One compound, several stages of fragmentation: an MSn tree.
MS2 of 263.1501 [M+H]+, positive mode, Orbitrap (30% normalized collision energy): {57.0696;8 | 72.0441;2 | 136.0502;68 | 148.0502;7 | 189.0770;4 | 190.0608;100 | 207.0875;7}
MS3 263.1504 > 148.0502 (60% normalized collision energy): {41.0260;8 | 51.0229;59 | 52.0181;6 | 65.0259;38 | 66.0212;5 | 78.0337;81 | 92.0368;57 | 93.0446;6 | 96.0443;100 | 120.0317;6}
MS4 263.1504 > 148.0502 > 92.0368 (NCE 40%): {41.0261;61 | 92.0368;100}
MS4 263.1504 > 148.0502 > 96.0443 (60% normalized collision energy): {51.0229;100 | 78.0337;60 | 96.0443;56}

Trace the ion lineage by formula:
C13H19N4O2+ -(C6H13NO)-> C7H6N3O+ -(C2N2)-> C5H6NO+
Which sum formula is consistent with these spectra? C13H18N4O2. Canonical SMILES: n1c2ccccn2c(=O)n1CCC(=O)NC(C)(C)C.
